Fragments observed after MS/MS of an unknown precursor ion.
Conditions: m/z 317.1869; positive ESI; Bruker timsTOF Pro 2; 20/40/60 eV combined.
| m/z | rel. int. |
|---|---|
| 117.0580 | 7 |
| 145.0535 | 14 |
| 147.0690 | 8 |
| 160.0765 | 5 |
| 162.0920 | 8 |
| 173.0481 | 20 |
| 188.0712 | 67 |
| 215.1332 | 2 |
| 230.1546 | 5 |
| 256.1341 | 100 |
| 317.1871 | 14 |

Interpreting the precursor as [M+H]+ gives M = 317.1869 - 1.0073, i.e. 316.1796 Da.
Q: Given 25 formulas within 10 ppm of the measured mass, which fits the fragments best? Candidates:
C11H24N8OS +0.8 ppm, 90%
C18H24N2O3 +2.9 ppm, 99%
C13H25ClN6O +5.7 ppm, 91%
Formula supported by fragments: C18H24N2O3, +2.9 ppm, RDBE 8.
Fragment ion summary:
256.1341 C16H18NO2+, loss of C2H7NO
230.1546 C15H20NO+, loss of C3H5NO2
188.0712 C11H10NO2+, loss of C7H15NO
162.0920 C10H12NO+, loss of C8H13NO2
160.0765 C10H10NO+, loss of C8H15NO2
The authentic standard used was 1-cyclopentyl-N-(2-hydroxyethyl)-5-methoxy-2-methyl-1H-indole-3-carboxamide, C18H24N2O3, SMILES COc1ccc2c(c1)c(C(=O)NCCO)c(C)n2C1CCCC1.
